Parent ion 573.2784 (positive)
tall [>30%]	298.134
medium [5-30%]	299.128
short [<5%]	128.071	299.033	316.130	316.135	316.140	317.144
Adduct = [2M+Na]+
Formula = C15H18FN3O
Instrument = Bruker timsTOF Pro 2
Collision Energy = 20/40 eV combined
Ccs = 241.3
